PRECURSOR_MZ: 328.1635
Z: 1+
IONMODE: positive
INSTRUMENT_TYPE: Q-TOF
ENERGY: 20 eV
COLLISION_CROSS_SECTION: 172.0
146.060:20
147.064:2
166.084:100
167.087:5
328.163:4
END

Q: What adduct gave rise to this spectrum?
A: [M+H]+
Q: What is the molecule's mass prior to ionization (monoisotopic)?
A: 327.1558
Q: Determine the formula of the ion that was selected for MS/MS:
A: C16H21F3N3O+
Q: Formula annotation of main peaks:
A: 166.084 C7H11F3N+; 146.060 C9H8NO+
Q: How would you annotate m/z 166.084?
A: C7H11F3N+
Q: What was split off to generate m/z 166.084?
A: C9H10N2O
Q: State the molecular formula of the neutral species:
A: C16H20F3N3O
Q: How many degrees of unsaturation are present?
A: 7
Q: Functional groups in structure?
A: methoxy; secondary amine; tertiary amine; nitrile; benzene ring; piperidine; trifluoromethyl
Q: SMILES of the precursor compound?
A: COc1ccc(CNC2CCC(C(F)(F)F)N(C)C2)cc1C#N
